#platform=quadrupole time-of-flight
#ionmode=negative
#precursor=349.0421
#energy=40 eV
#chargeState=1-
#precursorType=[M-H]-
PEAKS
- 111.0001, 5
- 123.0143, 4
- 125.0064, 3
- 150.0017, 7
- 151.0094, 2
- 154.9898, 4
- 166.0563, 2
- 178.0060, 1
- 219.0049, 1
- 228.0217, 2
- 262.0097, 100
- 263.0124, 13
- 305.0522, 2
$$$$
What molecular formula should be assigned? C16H15ClN2O3S
Can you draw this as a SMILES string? CN1CCc2c(sc(NC(=O)c3ccc(Cl)cc3)c2C(=O)O)C1
